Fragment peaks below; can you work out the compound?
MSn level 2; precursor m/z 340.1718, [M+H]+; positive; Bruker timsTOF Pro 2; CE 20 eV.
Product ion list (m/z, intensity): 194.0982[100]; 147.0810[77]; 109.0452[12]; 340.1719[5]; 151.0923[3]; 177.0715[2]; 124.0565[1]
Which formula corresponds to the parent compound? C21H22FNO2. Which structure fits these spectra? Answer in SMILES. COc1cccc2c1CCC2NC(=O)C1(Cc2ccccc2F)CC1.
